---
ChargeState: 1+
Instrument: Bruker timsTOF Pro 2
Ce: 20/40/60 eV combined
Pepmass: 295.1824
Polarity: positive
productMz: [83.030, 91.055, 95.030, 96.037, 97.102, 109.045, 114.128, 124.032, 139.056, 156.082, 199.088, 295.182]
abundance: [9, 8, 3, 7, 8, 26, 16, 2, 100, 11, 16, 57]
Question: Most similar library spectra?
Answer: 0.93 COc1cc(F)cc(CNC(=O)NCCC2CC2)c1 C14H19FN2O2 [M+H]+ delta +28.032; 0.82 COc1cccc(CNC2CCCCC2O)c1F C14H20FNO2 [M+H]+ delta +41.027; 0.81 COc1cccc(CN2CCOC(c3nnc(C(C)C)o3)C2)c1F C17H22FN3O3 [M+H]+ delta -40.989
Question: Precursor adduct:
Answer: [M+H]+
Question: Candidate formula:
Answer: C16H23FN2O2
Question: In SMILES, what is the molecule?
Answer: COc1cc(F)cc(CNC(=O)NC2CCCC(C)C2)c1
